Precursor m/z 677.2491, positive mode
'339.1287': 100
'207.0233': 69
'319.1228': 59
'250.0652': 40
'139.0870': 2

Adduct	[2M+H]+
Formula	C15H19FN4O2S
Fragments	339.1287 C15H20FN4O2S+
Rdbe	8
Name	6-(6-fluoro-6-methyl-1,4-diazepane-1-carbonyl)-3,5-dimethyl-3H,4H-thieno[2,3-d]pyrimidin-4-one
Smiles	Cc1c(C(=O)N2CCNCC(C)(F)C2)sc2ncn(C)c(=O)c12
Instrument	Bruker timsTOF Pro 2
Collision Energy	stepped 20/40/60 eV
Ccs	252.4
